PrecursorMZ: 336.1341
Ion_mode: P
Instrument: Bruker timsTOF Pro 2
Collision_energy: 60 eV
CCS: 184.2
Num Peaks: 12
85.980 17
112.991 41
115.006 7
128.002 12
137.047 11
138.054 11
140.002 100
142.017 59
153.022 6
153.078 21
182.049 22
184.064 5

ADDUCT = [M+H]+
PRECURSOR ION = C14H19ClN7O+
FORMULA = C14H18ClN7O
RDBE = 9
GROUPS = amide; aniline nitrogen; pyrrolidine; pyrimidine; aryl chloride
SMILES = CC(C)c1nnc(NC(=O)c2nc(N3CCCC3)ncc2Cl)[nH]1
